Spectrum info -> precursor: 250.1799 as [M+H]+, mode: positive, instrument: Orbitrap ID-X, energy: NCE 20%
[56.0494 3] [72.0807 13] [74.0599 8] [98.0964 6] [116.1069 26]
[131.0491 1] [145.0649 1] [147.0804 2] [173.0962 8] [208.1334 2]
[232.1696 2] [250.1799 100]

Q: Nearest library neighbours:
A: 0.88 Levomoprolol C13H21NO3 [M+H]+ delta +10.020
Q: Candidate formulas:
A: C15H23NO2 (-1.0 ppm), C10H24ClN5 (+2.4 ppm), C8H23N7S (-3.8 ppm)
Q: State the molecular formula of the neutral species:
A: C15H23NO2
Q: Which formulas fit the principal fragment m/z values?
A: 173.0962 C12H13O+, 116.1069 C6H14NO+, 72.0807 C4H10N+
Q: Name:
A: Alprenolol
Q: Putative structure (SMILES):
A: C=CCc1ccccc1OCC(O)CNC(C)C
